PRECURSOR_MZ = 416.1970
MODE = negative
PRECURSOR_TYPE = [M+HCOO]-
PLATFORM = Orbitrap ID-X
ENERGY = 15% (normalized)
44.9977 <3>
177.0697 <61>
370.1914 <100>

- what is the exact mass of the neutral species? 371.1991
- Suggest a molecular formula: C16H29N5O3S
- Identify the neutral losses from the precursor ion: CH2O2 (formic acid from the adduct) to 370.1914
- What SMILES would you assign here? n1c(CC)c(CNC(=O)N2CCC(CS(N)(=O)=O)CC2)c(CC)n1C
